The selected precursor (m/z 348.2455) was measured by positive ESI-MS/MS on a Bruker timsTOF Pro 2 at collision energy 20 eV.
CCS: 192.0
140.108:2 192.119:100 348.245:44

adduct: [M+H]+
formula: C20H30FN3O
fragments: 192.119 C12H15FN+
smiles: CC(=O)NC1CCC(NC2CCCN(c3ccc(F)cc3C)C2)CC1
name: N-(4-{[1-(4-fluoro-2-methylphenyl)piperidin-3-yl]amino}cyclohexyl)acetamide
